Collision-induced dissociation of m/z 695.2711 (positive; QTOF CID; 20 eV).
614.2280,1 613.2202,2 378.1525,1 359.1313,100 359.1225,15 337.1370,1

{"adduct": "[2M+Na]+", "formula": "C16H18F2N4O2"}
